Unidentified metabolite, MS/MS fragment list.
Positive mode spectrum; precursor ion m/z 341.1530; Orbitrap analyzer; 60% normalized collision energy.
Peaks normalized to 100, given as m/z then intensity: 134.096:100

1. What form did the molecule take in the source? [M+H]+
2. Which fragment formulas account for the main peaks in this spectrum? 134.096 C9H12N+
3. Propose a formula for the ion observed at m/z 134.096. C9H12N+
4. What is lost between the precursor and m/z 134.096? C7H13NO4S
5. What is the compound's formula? C16H24N2O4S
6. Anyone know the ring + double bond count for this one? 6
7. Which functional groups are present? amide; aniline nitrogen; sulfonamide; benzene ring
8. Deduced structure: Cc1ccc(N(CC(=O)NCC2CCCO2)S(C)(=O)=O)cc1C
9. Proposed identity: 2-[3,4-dimethyl(methylsulfonyl)anilino]-N-(tetrahydro-2-furanylmethyl)acetamide
